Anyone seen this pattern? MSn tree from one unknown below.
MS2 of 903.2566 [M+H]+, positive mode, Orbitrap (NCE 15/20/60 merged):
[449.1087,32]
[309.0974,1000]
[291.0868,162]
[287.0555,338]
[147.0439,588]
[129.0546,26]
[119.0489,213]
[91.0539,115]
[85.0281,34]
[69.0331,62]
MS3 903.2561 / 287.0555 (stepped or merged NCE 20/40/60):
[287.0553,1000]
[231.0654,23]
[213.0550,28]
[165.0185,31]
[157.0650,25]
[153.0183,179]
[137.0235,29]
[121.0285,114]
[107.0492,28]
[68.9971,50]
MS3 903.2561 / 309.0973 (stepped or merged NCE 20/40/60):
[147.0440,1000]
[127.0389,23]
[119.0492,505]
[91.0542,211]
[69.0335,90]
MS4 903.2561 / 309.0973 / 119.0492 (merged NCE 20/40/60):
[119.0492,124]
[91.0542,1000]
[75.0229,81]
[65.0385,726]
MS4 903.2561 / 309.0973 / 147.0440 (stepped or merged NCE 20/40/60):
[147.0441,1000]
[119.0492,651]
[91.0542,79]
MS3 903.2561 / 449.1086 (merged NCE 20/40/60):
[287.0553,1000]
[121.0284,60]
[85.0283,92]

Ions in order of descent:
C42H47O22+, minus C27H36O16 gives C15H11O6+
C42H47O22+, minus C27H30O15 gives C15H17O7+, minus C7H10O6 gives C8H7O+
C42H47O22+, minus C27H30O15 gives C15H17O7+, minus C6H10O5 gives C9H7O2+
{"formula": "C42H46O22", "smiles": "CC1OC(OC2C(Oc3c(-c4ccc(O)cc4)oc4cc(OC5OC(CO)C(O)C(O)C5OC(=O)C=Cc5ccc(O)cc5)cc(O)c4c3=O)OC(CO)C(O)C2O)C(O)C(O)C1O"}
